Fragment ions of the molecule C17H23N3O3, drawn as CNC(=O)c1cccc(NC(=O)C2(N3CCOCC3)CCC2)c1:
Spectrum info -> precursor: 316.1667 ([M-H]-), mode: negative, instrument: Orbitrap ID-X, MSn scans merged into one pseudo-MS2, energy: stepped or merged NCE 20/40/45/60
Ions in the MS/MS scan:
m/z	41.9984	92.0506	118.0299	118.0663	149.0718	175.0510	175.0875	288.1354	316.1668
I(rel)	37	72	13	45	50	12	20	49	100
